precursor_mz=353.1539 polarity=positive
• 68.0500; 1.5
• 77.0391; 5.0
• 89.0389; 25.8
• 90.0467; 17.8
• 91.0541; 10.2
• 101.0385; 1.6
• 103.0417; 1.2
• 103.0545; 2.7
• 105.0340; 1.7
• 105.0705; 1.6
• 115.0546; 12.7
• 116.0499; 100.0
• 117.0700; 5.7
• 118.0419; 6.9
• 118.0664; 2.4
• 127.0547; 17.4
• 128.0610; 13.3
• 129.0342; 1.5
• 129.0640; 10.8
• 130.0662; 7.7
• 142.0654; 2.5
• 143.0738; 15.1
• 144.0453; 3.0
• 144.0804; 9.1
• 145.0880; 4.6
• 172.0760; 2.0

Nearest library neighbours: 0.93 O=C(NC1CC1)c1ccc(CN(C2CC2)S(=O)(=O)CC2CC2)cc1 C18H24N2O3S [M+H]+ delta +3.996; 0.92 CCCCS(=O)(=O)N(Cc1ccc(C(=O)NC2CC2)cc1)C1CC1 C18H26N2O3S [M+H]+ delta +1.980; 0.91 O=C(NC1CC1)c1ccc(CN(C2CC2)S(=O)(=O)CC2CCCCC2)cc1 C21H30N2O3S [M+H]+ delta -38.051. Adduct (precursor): [M+H]+. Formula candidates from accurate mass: C20H23F3S (-1.8 ppm), C15H29O5PS (-2.0 ppm), C17H24N2O4S (+2.7 ppm), C15H26FO6P (+4.3 ppm), C8H23F3N8S2 (+7.7 ppm); 70 CHNOPSFCl formulas within 10 ppm. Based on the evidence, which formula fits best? C17H24N2O4S. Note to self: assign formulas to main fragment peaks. 143.0738 C10H9N+, 127.0547 C10H7+, 116.0499 C8H6N+, 90.0467 C7H6+, 89.0389 C7H5+. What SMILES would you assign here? COCCS(=O)(=O)N(Cc1ccc(C(=O)NC2CC2)cc1)C1CC1. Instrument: Bruker timsTOF Pro 2. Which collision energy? 60 eV. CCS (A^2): 190.1.
